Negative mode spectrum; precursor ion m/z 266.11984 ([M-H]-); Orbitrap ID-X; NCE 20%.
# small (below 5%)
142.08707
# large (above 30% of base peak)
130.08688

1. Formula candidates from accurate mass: C14H18FNO3 (+0.2 ppm), C12H20F3NS (+1.0 ppm), C10H17N7S (+1.9 ppm), C11H19F2NO4 (-4.1 ppm), C9H22ClN5S (-5.0 ppm); 10 CHNOPSFCl formulas within 5 ppm
2. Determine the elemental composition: C14H18FNO3
3. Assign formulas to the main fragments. 130.08688 C6H12NO2-
4. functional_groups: carboxylic acid; amide; benzene ring; aryl fluoride
5. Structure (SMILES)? CCC(C)N(CC(=O)O)C(=O)Cc1ccccc1F
